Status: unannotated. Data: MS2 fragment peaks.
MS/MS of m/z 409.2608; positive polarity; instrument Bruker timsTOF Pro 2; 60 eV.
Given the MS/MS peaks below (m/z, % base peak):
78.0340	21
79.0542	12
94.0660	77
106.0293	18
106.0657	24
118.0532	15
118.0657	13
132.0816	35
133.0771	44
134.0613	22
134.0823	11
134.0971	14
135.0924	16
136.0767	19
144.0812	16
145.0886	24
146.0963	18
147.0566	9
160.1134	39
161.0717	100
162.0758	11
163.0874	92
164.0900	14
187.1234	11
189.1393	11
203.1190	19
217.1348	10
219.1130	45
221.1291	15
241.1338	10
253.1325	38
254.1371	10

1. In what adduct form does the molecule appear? [M+H]+
2. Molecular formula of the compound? C24H32N4O2
3. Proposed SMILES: c1(C(=O)N2CCN(c3cccc(C)c3C)CC2)ccc(N2CC(C)OC(C)C2)nc1
